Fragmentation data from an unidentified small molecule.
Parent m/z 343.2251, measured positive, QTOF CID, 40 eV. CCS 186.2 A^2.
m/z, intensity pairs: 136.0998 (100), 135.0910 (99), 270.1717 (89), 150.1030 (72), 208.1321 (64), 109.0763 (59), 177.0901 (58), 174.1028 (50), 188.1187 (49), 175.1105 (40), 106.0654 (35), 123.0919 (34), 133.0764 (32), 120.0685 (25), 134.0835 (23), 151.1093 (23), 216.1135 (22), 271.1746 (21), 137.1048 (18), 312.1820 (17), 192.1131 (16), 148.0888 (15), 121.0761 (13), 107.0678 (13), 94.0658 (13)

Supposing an [M+H]+ ion, M works out to 343.2251 - 1.0073 = 342.2178 Da.
There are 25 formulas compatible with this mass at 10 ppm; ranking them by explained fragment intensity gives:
C18H26N6O +3.0 ppm, 94%
C16H31N4O2P -1.9 ppm, 82%
C15H27FN6O2 -0.4 ppm, 77%
C17H31ClN4O -2.4 ppm, 72%
Preferred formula C18H26N6O -- +3.0 ppm, RDBE 9, strongest fragment support.
Formulas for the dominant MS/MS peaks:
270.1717 C15H20N5+, loss of C3H7NO
208.1321 C10H16N4O+, loss of C8H11N2
150.1030 C8H12N3+, loss of C10H15N3O
136.0998 C8H12N2+, loss of C10H15N4O
135.0910 C8H11N2+, loss of C10H16N4O
Fragment-to-structure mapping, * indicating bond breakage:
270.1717 *C(NCc1ccnc(N(C)C)c1)C(*)c1cnn(C)c1C
208.1321 *NC1CC(=O)N(C)C1c1cnn(C)c1C
150.1030 *NCc1ccnc(N(C)C)c1
136.0998 *Cc1ccnc(N(C)C)c1
Result: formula C18H26N6O, SMILES Cc1c(C2C(NCc3ccnc(N(C)C)c3)CC(=O)N2C)cnn1C
